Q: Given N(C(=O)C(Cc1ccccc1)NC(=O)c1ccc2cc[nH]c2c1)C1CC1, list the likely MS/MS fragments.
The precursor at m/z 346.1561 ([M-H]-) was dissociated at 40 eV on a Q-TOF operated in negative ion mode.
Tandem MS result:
{"ions": [[103.0552, 9, "C8H7-"], [115.0428, 30, "C8H5N-"], [116.0507, 48, "C8H6N-"], [133.0646, 3, "C9H9O-"], [141.0466, 9, "C9H5N2-"], [143.0358, 3, "C9H5NO-"], [159.0568, 100, "C9H7N2O-"], [171.0560, 28, "C10H7N2O-"], [186.0922, 3, "C12H12NO-"], [261.1018, 3, "C17H13N2O-"], [289.0953, 2, "C18H13N2O2-"]]}
CCS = 192.9
